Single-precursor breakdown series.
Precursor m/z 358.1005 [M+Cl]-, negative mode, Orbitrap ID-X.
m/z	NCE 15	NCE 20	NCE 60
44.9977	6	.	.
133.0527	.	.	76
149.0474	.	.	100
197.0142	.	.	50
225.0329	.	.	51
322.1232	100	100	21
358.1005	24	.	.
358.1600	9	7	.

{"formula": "C15H21N3O3S", "smiles": "O=S(=O)(c1ccc(NC(C)=O)cc1)N1CC(N2CCCC2)C1"}
